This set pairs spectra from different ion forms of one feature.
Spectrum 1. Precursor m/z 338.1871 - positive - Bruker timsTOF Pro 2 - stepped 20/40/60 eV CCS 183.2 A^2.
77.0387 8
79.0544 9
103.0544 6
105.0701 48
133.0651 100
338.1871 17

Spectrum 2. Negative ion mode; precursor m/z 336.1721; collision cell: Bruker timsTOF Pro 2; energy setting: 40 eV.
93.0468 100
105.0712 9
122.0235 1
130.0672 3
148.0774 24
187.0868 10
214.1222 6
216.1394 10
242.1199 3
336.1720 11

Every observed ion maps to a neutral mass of 337.1798 from 338.1871 as [M+H]+, 337.1794 from 336.1721 as [M-H]-.
- Neutral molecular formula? C20H23N3O2
- What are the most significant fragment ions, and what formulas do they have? from the [M+H]+ precursor, 133.0651 C9H9O+, 105.0701 C8H9+, 103.0544 C8H7+, 79.0544 C6H7+, 77.0387 C6H5+
- Annotated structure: Cc1cccc(C(=O)N2CCC(C(=O)Nc3cccnc3)CC2)c1C
